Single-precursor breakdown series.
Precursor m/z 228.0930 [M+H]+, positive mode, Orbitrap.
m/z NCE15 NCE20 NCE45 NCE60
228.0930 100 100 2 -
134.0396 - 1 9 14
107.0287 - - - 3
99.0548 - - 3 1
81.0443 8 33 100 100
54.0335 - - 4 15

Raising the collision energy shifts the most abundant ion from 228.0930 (C13H11FN3+) to 81.0443 (C4H5N2+).
- Deduce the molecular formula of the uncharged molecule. C13H10FN3
- Tentative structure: N#Cc1ccc(C2CCc3cncn32)c(F)c1
- What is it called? osilodrostat
